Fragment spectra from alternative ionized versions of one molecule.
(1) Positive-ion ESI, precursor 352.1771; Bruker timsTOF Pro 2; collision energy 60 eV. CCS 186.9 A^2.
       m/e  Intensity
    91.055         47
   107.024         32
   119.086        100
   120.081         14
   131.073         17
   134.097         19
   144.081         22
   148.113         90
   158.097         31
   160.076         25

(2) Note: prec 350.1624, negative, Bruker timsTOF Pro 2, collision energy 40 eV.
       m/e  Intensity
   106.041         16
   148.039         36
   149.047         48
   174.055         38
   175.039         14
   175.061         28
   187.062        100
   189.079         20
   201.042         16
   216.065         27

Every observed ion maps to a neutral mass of 351.1698 from 352.1771 as [M+H]+, 351.1697 from 350.1624 as [M-H]-.
formula	C19H21N5O2
fragments	from the [M+H]+ precursor, 160.076 C10H10NO+; 158.097 C11H12N+; 148.113 C10H14N+; 144.081 C10H10N+; 119.086 C9H11+
smiles	Cc1cc(C)c(N2CCC(Nc3ncnc4onc(C)c34)C2=O)c(C)c1
